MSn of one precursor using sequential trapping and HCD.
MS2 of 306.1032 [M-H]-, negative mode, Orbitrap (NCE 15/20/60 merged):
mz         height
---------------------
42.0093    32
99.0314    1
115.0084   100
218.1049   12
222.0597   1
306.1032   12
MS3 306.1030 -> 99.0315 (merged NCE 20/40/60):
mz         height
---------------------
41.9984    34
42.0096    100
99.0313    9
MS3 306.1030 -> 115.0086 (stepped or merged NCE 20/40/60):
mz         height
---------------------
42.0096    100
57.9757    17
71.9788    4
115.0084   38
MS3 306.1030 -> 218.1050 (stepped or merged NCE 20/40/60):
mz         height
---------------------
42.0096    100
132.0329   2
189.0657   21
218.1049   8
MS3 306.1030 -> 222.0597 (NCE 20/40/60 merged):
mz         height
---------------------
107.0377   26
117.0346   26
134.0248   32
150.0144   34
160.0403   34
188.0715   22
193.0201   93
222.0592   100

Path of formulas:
C13H16N5O2S- -(C11H13NO2)-> C2H3N4S-
C13H16N5O2S- -(C2H4N4)-> C11H12NO2S-
- What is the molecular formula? C13H17N5O2S
- Propose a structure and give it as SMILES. c1cc(NC(=O)C(C)Sc2nnnn2C)ccc1OCC
